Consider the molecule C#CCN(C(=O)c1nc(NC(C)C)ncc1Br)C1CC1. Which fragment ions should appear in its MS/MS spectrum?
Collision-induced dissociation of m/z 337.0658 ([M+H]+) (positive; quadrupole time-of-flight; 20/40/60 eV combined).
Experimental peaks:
337.0666 : 100; 295.0197 : 13; 267.0231 : 7; 254.0289 : 21; 252.9975 : 5; 239.9777 : 9; 213.9967 : 9; 211.9826 : 33; 210.9753 : 13; 199.9468 : 10; 171.9514 : 100; 144.9405 : 30; 133.0645 : 34; 132.0564 : 6; 105.0450 : 8
Ion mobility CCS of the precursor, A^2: 172.2
